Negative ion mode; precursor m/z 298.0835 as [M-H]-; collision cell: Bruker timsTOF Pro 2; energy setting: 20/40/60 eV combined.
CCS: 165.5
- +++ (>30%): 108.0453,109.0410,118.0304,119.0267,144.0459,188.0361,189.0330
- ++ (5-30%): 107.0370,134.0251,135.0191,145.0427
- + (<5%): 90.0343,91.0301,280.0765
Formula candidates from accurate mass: C15H13N3O4 (+0.6 ppm), C12H14FN3O5 (-3.3 ppm), C9H14N7O3P (+4.0 ppm), C13H18NO5P (-5.0 ppm), C10H19F2N3OS2 (-10.0 ppm); 39 CHNOPSFCl formulas within 10 ppm. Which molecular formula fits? C15H13N3O4. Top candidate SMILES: O=C(CC1Oc2ccccc2NC1=O)Nc1cccnc1O.
